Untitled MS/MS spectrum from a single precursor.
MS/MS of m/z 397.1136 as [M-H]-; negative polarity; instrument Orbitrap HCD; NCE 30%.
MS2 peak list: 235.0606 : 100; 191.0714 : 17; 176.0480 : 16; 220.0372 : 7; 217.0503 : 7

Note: [M-H]- assumed; M = 397.1136 + 1.0073 = 398.1209 Da.
At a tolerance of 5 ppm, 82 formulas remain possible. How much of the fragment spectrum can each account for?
C12H15FN10O5 -0.5 ppm, 100%
C12H20F6N4O2S -0.6 ppm, 100%
C18H22O10 -1.1 ppm, 100%
C17H17F3N4O4 +1.7 ppm, 100%
Result: C18H22O10 (-1.1 ppm, RDBE 8). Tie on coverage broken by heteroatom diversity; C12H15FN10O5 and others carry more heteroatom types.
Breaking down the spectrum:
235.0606 C12H11O5-, loss of an anhydrohexose (C6H10O5)
220.0372 C11H8O5-, loss of C7H13O5
217.0503 C12H9O4-, loss of a hexose (C6H12O6)
191.0714 C11H11O3-, loss of C7H10O7
176.0480 C10H8O3-, loss of C8H13O7
Which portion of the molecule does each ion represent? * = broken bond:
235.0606 *Oc1c(CCC(=O)O)cc2ccoc2c1OC
220.0372 *Oc1c(CCC(=O)O)cc2ccoc2c1O*
217.0503 *c1c(CCC(=O)O)cc2ccoc2c1OC
191.0714 *CCc1cc2ccoc2c(OC)c1O*
Class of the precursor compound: Organooxygen compounds / Carbohydrates and carbohydrate conjugates
On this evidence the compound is Cnidioside B (C18H22O10), SMILES COc1c(OC2OC(CO)C(O)C(O)C2O)c(CCC(=O)O)cc2ccoc12.
